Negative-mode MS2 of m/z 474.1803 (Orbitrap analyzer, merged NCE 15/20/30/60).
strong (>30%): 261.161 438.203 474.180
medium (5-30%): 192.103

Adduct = [M+Cl]-
Neutral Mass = 439.2107
Formula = C24H29N3O5
Fragments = 438.203 C24H28N3O5-, 261.161 C15H21N2O2-, 192.103 C11H14NO2-
Neutral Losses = ClH (hydrogen chloride) to 438.203
Groups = amide, methoxy, urea, benzene ring, piperidine
Smiles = COc1cccc(CNC(=O)C2(C)CCCN(C(=O)Nc3ccc4c(c3)OCCO4)C2)c1
Name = N1-(2,3-DIHYDRO-1,4-BENZODIOXIN-6-YL)-N3-[(3-METHOXYPHENYL)METHYL]-3-METHYLPIPERIDINE-1,3-DICARBOXAMIDE
